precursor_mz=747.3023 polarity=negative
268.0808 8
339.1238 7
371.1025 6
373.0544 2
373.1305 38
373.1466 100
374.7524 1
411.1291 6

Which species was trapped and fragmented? [2M-H]-
Neutral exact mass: 374.1543
What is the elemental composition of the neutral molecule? C22H19FN4O
Ion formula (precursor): C44H37F2N8O2-
Main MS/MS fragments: 373.1466 C22H18FN4O-, 339.1238 C21H15N4O-
Any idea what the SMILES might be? Cc1ccccc1CN(Cc1cccnc1)C(=O)c1cc(F)cc2[nH]cnc12
Instrument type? Bruker timsTOF Pro 2
Collision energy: 20 eV
CCS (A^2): 260.3
